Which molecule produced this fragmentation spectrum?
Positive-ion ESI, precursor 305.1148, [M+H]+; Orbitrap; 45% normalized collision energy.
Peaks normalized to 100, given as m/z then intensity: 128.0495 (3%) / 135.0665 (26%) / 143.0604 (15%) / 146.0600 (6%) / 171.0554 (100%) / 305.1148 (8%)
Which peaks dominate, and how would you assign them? 171.0554 C10H7N2O+, 143.0604 C9H7N2+, 135.0665 C6H7N4+
Which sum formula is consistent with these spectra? C16H12N6O
Degrees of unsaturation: 14
Annotation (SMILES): Cc1nnc2ccc(C(=O)Nc3cccc4ncccc34)nn12
